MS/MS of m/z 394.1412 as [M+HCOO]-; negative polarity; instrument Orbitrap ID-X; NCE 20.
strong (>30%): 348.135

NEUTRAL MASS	349.1426
FORMULA	C20H19N3O3
NEUTRAL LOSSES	CH2O2 (formic acid from the adduct) to 348.135
GROUPS	amide, phenol, methoxy, benzene ring, pyrimidine
SMILES	COc1ccccc1CCC(=O)Nc1cnc(-c2cccc(O)c2)nc1
